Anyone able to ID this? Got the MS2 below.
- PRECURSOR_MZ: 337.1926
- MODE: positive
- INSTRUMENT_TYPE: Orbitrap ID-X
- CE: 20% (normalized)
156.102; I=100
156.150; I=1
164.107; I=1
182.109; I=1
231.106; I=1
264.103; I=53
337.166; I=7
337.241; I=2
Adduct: [M+H]+
Neutral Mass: 336.1849
Precursor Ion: C18H26FN2O3+
Fragments: 264.103 C14H15FNO3+, 156.102 C8H14NO2+
Neutral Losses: C4H11N (diethylamine) to 264.103
Formula: C18H25FN2O3
Rdbe: 7
Groups: amide; benzene ring; pyrrolidine; aryl fluoride
Smiles: CCN(CC)C(=O)CCC(=O)N1CCC(Oc2cccc(F)c2)C1
